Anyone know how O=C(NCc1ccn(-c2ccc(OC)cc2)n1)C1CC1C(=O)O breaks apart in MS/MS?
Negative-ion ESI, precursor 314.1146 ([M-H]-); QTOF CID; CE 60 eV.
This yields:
S [30-100%]:
107.038 [C6H5NO-], 158.049 [C9H6N2O-]
M [5-30%]:
157.041 [C9H5N2O-], 118.029, 131.039
W [0-5%]:
130.030, 186.067 [C10H8N3O-]
CCS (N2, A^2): 180.2
